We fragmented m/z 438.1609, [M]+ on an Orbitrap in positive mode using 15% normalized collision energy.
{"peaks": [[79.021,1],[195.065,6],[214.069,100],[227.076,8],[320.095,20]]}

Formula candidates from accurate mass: C24H26N2O4S (+0.3 ppm), C15H26N4O11 (+3.7 ppm), C21H25ClF2N4O2 (-4.5 ppm); 113 CHNOPSFCl formulas within 5 ppm
Which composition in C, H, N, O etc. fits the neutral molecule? C24H26N2O4S
SMILES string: COc1cc(C(=O)NCC(c2cccs2)N2CCc3ccccc32)cc(OC)c1OC
